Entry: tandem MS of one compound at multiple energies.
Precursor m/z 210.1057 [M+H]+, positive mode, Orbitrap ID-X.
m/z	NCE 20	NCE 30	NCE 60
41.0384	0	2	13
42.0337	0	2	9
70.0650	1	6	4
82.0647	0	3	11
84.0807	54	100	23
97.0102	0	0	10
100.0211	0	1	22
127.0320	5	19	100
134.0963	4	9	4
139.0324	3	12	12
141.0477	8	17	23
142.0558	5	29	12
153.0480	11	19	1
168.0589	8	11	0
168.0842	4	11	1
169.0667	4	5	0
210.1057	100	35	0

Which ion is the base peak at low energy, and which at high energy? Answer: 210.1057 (C10H16N3S+) and 127.0320 (C5H7N2S+), respectively.
Top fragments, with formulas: 168.0589 C7H10N3S+, 153.0480 C7H9N2S+, 142.0558 C6H10N2S+, 141.0477 C6H9N2S+, 139.0324 C6H7N2S+, 127.0320 C5H7N2S+, 84.0807 C5H10N+, 82.0647 C5H8N+. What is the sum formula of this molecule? C10H15N3S. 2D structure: C=CCN1CCc2nc(N)sc2CC1. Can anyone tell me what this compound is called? Talipexole.
